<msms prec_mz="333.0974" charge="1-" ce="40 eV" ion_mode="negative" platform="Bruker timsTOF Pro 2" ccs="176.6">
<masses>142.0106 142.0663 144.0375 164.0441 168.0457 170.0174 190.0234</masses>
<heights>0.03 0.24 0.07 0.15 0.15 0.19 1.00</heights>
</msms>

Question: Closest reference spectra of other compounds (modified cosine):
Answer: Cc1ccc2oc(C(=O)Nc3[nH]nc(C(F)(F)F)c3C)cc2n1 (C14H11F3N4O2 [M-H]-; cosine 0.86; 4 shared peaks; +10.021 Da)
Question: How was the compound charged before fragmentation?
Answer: [M-H]-
Question: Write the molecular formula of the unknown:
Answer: C16H13F3N4O
Question: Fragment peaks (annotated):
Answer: 190.0234 C6H3F3N3O-; 170.0174 C6H2F2N3O-; 168.0457 C11H6NO-; 164.0441 C5H5F3N3-; 142.0663 C10H8N-
Question: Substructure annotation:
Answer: amide; benzene ring; pyridine; pyrazole; trifluoromethyl
Question: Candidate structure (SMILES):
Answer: Cc1c(C(F)(F)F)n[nH]c1NC(=O)Cc1cnc2ccccc2c1
Question: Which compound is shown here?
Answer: N-[4-methyl-3-(trifluoromethyl)-1H-pyrazol-5-yl]-2-(quinolin-3-yl)acetamide
